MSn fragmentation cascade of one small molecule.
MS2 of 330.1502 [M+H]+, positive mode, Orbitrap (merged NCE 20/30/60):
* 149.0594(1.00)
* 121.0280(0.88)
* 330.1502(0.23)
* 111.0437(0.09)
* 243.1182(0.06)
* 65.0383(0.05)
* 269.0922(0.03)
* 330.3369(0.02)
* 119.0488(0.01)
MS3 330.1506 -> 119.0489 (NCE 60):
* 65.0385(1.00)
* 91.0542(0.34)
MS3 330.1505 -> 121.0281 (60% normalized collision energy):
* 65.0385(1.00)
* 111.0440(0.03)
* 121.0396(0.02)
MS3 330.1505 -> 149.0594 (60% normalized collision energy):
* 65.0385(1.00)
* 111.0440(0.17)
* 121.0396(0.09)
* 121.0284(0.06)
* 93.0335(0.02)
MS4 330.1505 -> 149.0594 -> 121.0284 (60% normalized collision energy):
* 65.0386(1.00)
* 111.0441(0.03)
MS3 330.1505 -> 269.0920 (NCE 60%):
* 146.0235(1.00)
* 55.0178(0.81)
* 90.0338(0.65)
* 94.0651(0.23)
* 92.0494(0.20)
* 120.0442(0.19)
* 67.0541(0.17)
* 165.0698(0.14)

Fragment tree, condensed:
C19H21FNO3+ -(C11H14FNO2)-> C8H7O+
C19H21FNO3+ -(C12H16FNO)-> C7H5O2+
C19H21FNO3+ -(C10H12FNO)-> C9H9O2+ -(C2H4)-> C7H5O2+
Formula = C19H20FNO3
Smiles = CCOc1ccc(C(=O)N2CCOC(c3cccc(F)c3)C2)cc1
